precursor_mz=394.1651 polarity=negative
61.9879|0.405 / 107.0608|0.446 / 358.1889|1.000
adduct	[M+Cl]-
formula	C18H25N5O3
groups	amide; piperidine; pyrazole
smiles	Cc1noc(C2(C)CCN(C(=O)c3n[nH]c4c3CC(C)OC4C)CC2)n1
instrument	Orbitrap ID-X
collision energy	stepped or merged NCE 15/20/60
